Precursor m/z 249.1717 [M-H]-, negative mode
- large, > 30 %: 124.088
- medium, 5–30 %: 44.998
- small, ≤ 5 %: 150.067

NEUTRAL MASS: 250.1794
CANDIDATE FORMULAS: C13H22N4O (-1.5 ppm), C12H26O5 (+3.8 ppm)
FORMULA: C13H22N4O
SMILES: CC(C)c1cc(NC(=O)C2(C)CCCNC2)n[nH]1
INSTRUMENT: Orbitrap ID-X
COLLISION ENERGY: NCE 60
